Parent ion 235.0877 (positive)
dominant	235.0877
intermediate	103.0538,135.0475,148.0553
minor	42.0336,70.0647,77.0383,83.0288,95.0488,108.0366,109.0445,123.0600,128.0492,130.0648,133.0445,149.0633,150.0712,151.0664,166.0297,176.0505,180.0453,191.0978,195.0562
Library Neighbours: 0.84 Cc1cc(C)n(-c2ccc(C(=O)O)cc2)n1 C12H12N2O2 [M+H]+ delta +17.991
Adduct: [M+H]+
Formula: C12H11FN2O2
Smiles: Cc1cc(C)n(-c2ccc(C(=O)O)cc2F)n1
Name: 4-(3,5-dimethyl-1H-pyrazol-1-yl)-3-fluorobenzoic acid
Instrument: Orbitrap ID-X
Collision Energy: NCE 20/45/60 merged
